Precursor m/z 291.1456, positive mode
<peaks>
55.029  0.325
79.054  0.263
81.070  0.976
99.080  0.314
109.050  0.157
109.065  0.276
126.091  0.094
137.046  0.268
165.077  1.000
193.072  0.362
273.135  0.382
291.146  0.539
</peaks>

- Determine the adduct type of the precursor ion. [M+H]+
- Formula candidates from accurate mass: C14H18N4O3 (+1.5 ppm), C9H21F3N4OS (-1.7 ppm), C12H20F2N4S (+2.2 ppm), C12H23N2O4P (-4.2 ppm), C9H19ClN8O (+4.4 ppm); 10 CHNOPSFCl formulas within 5 ppm
- Give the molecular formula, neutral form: C14H18N4O3
- Assigned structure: CCOc1cnc(-c2noc(C3(O)CCCCC3)n2)cn1
- Instrument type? Orbitrap ID-X
- Which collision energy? merged NCE 15/20/30/60
